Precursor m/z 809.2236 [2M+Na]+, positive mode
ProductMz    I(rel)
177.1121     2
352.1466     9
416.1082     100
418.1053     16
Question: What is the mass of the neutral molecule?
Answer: 393.1181
Question: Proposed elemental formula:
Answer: C18H23N3O3S2
Question: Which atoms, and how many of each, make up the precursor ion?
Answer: C36H46N6NaO6S4+
Question: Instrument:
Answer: Bruker timsTOF Pro 2
Question: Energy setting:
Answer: stepped 20/40/60 eV
Question: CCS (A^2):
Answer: 276.3
